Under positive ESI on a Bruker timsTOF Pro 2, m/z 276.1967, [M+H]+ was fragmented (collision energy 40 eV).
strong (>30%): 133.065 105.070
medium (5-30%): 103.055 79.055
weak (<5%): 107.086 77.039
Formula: C17H25NO2
Rdbe: 6
Groups: amide, benzene ring
Smiles: Cc1ccc(C(=O)NC(C)CCC2CCCO2)c(C)c1
